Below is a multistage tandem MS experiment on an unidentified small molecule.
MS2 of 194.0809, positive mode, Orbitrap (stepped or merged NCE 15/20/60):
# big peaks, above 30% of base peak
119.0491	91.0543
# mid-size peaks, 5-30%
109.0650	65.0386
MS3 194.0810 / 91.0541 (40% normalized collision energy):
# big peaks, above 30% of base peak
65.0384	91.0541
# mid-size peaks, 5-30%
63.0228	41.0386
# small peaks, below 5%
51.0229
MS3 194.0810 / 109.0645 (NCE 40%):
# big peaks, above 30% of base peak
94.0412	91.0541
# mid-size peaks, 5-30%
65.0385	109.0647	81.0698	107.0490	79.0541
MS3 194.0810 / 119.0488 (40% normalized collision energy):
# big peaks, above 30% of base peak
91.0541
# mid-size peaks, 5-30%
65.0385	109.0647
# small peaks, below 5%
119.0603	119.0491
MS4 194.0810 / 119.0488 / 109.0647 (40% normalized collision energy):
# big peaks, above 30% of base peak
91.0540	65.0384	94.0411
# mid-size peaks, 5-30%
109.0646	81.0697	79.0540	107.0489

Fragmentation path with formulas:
C10H12NO3+, minus C3H5NO3 gives C7H7+
C10H12NO3+, minus C2H5NO2 gives C8H7O+
adduct: [M+H]+
formula: C10H11NO3
name: 3-Methylhippuric acid
smiles: Cc1cccc(C(=O)NCC(=O)O)c1
